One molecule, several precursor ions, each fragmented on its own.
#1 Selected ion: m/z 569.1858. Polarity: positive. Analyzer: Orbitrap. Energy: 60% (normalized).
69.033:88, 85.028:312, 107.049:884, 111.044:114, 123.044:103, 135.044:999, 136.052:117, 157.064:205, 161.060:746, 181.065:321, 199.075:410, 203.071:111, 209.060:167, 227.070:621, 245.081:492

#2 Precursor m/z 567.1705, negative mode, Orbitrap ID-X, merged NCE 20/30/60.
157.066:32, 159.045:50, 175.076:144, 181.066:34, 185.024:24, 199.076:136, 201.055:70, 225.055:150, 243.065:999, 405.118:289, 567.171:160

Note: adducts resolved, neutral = 568.1785 from 569.1858 as [M+H]+; 568.1778 from 567.1705 as [M-H]-.
Q: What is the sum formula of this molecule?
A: C26H32O14
Q: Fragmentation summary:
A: from the [M-H]- precursor, 405.118 C20H21O9-, 243.065 C14H11O4-, 225.055 C14H9O3-, 201.055 C12H9O3-, 199.076 C13H11O2-
Q: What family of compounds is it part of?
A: Phenylpropanoids and polyketides > Stilbenes > Stilbene glycosides
Q: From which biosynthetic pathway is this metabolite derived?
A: Shikimates and Phenylpropanoids / Stilbenoids
Q: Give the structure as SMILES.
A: OCC1OC(Oc2cc(O)cc(C=Cc3ccc(OC4OC(CO)C(O)C(O)C4O)cc3O)c2)C(O)C(O)C1O
Q: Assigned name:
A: Mulberroside A
